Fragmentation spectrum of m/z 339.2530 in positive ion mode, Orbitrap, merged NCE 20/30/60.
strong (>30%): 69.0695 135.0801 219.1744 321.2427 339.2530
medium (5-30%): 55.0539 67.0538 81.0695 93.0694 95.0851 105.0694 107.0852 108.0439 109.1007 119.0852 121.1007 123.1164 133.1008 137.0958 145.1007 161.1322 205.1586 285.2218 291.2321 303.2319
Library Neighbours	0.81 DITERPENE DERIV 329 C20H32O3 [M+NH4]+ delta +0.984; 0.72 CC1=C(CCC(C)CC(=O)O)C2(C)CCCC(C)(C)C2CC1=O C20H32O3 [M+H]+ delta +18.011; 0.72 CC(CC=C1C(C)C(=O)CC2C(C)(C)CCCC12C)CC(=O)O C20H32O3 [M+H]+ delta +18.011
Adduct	[M+H]+
Neutral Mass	338.2457
Formula	C20H34O4
Precursor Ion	C20H35O4+
Fragments	321.2427 C20H33O3+, 219.1744 C15H23O+, 135.0801 C9H11O+
Smiles	CC1=CC(=O)C2C(C)(C)CCCC2(C)C1CCC(C)(O)C(O)CO
